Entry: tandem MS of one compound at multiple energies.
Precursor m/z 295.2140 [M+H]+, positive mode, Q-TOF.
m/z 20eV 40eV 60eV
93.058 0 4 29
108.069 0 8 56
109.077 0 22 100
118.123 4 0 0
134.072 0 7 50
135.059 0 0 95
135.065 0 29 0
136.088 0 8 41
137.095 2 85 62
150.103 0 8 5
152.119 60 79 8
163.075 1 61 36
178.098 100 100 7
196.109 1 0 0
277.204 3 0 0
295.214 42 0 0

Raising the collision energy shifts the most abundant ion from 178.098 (C9H12N3O+) to 109.077 (C6H9N2+).
Which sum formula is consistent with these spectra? C15H26N4O2
What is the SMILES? Cc1ccc(NC(=O)NC(CO)C(C)(C)C)c(N(C)C)n1
Molecule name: 1-[2-(dimethylamino)-6-methylpyridin-3-yl]-3-[(2S)-1-hydroxy-3,3-dimethylbutan-2-yl]urea
